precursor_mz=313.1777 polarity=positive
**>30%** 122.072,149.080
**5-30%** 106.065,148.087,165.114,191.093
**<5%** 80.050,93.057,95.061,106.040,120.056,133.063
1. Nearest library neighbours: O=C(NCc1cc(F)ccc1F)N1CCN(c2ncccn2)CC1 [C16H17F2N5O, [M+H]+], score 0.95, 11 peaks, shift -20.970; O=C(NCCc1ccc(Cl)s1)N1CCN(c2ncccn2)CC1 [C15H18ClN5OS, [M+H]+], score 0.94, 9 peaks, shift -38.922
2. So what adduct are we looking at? [M+H]+
3. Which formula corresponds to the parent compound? C16H20N6O
4. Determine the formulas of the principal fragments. 191.093 C9H11N4O+, 165.114 C8H13N4+, 148.087 C8H10N3+, 122.072 C6H8N3+, 106.065 C7H8N+, 95.061 C5H7N2+
5. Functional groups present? urea; pyridine; piperazine; pyrimidine
6. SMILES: O=C(NCCc1cccnc1)N1CCN(c2ncccn2)CC1
7. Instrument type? Bruker timsTOF Pro 2
8. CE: 40 eV
9. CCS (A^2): 164.0
